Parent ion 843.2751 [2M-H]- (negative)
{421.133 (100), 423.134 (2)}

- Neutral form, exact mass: 422.1413
- What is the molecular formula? C22H22N4O3S
- Any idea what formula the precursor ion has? C44H43N8O6S2-
- Instrument: Bruker timsTOF Pro 2
- Which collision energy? 20 eV
- CCS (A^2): 291.5
